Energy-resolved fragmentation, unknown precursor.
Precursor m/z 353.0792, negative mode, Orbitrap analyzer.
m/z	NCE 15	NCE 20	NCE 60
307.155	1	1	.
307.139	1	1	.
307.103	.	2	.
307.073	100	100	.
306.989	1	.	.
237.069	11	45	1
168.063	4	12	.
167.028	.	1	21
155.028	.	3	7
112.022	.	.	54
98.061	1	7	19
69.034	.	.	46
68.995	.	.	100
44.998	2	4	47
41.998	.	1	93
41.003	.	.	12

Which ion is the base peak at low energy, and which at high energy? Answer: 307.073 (C12H14F3N2O2S-) and 68.995 (CF3-), respectively.
- Adduct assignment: [M+HCOO]-
- For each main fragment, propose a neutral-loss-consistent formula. 307.073 C12H14F3N2O2S-, 112.022 C5H6NS-, 98.061 C5H8NO-, 69.034 C4H5O-, 68.995 CF3-, 41.998 CNO-, 41.003 C2HO-
- Which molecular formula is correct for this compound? C12H15F3N2O2S
- Annotation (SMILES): Cc1cscc1NC(=O)N1CCC(O)(C(F)(F)F)CC1
